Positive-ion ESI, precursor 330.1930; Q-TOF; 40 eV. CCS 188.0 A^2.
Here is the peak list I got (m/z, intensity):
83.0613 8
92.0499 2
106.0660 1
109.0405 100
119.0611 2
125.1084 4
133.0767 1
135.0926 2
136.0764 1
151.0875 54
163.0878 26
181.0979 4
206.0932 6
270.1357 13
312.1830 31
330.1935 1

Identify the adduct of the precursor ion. [M+H]+. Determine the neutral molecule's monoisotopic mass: 329.1852. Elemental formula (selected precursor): C17H24N5O2+. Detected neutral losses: H2O (water) to 312.1830. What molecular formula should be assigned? C17H23N5O2. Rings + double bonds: 9. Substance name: 3-methyl-N-[5-(morpholin-4-yl)pyridin-2-yl]-1-(propan-2-yl)-1H-pyrazole-4-carboxamide. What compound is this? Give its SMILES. Cc1nn(C(C)C)cc1C(=O)Nc1ccc(N2CCOCC2)cn1.
